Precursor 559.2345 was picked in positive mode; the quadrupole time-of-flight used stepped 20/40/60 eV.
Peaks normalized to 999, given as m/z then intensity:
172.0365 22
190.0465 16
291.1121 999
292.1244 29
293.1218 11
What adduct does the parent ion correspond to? [2M+Na]+
Q: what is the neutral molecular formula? C13H17FN2O3
